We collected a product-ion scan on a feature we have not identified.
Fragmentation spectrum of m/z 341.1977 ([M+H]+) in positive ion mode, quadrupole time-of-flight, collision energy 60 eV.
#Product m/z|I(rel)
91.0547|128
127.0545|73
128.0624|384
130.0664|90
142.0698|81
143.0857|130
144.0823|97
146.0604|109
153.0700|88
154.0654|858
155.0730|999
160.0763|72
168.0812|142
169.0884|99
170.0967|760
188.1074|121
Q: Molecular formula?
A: C19H24N4O2
Q: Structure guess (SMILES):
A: Cc1ccc(N2CCCC2)c(C(=O)NC2CC(O)C2n2cccn2)c1
